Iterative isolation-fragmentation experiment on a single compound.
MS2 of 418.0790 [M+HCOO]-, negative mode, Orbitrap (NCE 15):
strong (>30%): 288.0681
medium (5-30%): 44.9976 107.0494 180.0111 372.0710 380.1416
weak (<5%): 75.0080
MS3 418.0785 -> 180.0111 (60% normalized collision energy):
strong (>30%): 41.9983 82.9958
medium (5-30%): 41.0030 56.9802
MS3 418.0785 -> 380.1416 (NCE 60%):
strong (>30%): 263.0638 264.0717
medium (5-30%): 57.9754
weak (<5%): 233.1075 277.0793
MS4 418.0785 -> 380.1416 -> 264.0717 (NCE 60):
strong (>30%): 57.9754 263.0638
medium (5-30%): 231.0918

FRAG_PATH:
C20H20NO5S2- -(C12H14O3S)-> C8H6NO2S-
Formula	C19H19NO3S2
Smiles	Cc1ccccc1OCC(=O)NCC(O)(c1cccs1)c1cccs1
